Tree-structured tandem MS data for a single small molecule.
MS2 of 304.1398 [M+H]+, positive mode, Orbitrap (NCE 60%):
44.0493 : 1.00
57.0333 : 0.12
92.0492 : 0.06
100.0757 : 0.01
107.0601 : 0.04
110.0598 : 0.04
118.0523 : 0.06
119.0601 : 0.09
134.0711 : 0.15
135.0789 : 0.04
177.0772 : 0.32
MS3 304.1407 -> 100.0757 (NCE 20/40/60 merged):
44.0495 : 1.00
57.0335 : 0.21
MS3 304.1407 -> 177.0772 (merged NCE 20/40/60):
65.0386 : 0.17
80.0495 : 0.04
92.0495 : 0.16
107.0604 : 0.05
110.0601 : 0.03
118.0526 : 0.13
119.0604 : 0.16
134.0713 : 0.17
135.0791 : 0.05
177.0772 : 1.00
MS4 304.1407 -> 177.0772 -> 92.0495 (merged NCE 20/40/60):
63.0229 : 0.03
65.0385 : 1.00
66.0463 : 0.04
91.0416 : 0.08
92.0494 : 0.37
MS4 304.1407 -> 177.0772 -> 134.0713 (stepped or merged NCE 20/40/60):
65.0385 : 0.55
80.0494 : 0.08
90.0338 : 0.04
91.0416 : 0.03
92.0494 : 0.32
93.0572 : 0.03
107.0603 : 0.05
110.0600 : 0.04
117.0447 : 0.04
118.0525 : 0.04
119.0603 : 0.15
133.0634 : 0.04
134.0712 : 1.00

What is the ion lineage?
C14H18N5O3+ -(C9H8N4O2)-> C5H10NO+
C14H18N5O3+ -(C6H9NO2)-> C8H9N4O+ -(C2H3N3O)-> C6H6N+
C14H18N5O3+ -(C6H9NO2)-> C8H9N4O+ -(CHNO)-> C7H8N3+
Formula	C14H17N5O3
Smiles	CCC(=O)NC(C)C(=O)Nc1cccc(-c2n[nH]c(=O)[nH]2)c1
